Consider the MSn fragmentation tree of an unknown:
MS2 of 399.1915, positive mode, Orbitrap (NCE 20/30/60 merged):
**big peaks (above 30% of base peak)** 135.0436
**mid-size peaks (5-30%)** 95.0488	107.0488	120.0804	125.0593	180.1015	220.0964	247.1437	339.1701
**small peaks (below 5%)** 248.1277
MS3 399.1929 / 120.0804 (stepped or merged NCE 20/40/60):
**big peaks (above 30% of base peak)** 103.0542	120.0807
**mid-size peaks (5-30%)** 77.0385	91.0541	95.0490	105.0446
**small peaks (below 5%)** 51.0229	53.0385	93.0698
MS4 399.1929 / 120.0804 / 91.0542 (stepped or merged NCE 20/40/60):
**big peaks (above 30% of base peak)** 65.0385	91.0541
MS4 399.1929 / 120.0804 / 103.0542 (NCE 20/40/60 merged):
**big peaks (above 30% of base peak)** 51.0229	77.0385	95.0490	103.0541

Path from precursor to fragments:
C22H27N2O5+, minus C14H17NO5 gives C8H10N+, minus CH3N gives C7H7+
C22H27N2O5+, minus C14H17NO5 gives C8H10N+, minus H3N gives C8H7+
ADDUCT: [M+H]+
FORMULA: C22H26N2O5
SMILES: COC(=O)C(Cc1ccccc1)NC(=O)CCCNC(=O)c1cccc(OC)c1
